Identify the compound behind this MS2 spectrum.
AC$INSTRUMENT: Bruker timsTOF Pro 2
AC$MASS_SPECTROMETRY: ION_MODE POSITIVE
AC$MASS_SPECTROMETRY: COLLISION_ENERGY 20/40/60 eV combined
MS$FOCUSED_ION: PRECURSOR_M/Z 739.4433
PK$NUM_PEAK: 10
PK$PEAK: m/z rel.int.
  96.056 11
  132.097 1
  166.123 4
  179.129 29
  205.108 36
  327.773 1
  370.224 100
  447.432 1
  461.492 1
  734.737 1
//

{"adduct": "[2M+H]+", "neutral_mass": "369.2165", "precursor_ion": "C40H55N10O4+", "fragments": "370.224 C20H28N5O2+, 205.108 C10H13N4O+, 179.129 C9H15N4+", "formula": "C20H27N5O2", "rdbe": "10", "groups": "phenol; urea; benzene ring; piperidine", "smiles": "CC(CCc1ccc(O)cc1)NC(=O)N1CCC(Nc2cccnn2)CC1"}
